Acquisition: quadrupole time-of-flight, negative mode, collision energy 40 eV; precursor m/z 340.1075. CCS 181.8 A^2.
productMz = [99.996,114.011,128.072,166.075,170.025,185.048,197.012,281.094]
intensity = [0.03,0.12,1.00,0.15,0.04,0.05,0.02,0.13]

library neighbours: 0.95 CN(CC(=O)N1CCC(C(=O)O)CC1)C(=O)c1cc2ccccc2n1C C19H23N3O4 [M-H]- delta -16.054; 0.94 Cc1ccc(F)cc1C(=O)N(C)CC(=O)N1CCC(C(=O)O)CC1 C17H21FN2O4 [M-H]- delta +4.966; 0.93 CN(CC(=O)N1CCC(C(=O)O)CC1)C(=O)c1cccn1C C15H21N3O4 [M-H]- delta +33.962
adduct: [M-H]-
candidate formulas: C15H20ClN3O4 (+1.6 ppm), C13H19ClF3N3O2 (+8.8 ppm), C19H20NO3P (-9.7 ppm); 62 CHNOPSFCl formulas within 10 ppm
formula: C15H20ClN3O4
fragments: 185.048 C8H10ClN2O-; 128.072 C6H10NO2-; 114.011 C5H5ClN-; 99.996 C4H3ClN-
groups: carboxylic acid; amide; piperidine; aryl chloride
smiles: CN(CC(=O)N1CCC(C(=O)O)CC1)C(=O)c1cc(Cl)cn1C
